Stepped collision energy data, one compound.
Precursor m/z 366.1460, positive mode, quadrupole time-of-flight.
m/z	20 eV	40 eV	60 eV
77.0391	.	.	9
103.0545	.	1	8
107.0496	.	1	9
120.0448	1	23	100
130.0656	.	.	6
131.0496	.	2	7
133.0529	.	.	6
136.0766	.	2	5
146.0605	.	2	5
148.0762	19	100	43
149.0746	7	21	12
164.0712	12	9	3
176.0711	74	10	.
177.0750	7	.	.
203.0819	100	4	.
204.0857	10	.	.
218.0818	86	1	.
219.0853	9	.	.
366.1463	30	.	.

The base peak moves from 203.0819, C11H11N2O2+, at the lowest energy to 120.0448, C7H6NO+, at the highest.
ADDUCT	[M+H]+
FRAGMENTS	203.0819 C11H11N2O2+, 176.0711 C10H10NO2+, 164.0712 C9H10NO2+, 148.0762 C9H10NO+, 120.0448 C7H6NO+
FORMULA	C20H19N3O4
SMILES	COc1cccc(-c2noc(CCN3C(=O)C(C)Oc4ccccc43)n2)c1
